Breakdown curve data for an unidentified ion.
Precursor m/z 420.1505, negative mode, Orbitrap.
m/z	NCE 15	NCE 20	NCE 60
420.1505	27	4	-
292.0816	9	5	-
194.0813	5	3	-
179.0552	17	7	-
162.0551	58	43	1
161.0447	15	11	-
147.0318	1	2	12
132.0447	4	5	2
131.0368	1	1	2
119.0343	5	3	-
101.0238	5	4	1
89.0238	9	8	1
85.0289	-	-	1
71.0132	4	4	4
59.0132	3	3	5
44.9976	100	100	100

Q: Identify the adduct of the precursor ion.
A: [M+HCOO]-
Q: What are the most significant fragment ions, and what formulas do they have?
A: 179.0552 C6H11O6-, 162.0551 C9H8NO2-, 161.0447 C6H9O5-, 44.9976 CHO2-
Q: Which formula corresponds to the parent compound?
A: C16H25NO9
Q: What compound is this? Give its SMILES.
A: COC1CC(OC2OC(CO)C(O)C(O)C2O)C(=CC#N)C(O)C1OC
Q: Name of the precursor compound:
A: Simmondsin
